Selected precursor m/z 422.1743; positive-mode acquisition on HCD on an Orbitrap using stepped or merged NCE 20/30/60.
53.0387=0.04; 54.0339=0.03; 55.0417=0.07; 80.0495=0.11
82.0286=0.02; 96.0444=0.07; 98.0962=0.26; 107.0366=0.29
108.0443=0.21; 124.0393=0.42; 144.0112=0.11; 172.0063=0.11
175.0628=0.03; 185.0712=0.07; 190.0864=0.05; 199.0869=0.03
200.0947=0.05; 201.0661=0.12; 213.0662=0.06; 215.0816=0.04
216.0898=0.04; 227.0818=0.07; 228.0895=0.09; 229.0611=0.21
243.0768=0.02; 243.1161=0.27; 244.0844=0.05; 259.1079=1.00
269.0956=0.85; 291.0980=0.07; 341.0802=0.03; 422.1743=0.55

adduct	[M+H]+
neutral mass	421.1671
formula	C20H27N3O5S
fragments	269.0956 C12H17N2O3S+, 259.1079 C14H15N2O3+, 107.0366 C6H5NO+
groups	amide, methoxy, sulfonamide, benzene ring, piperidine
smiles	COc1ccc(OC)c(NC(=O)c2cc(S(=O)(=O)N3CCCC(C)C3)cn2C)c1
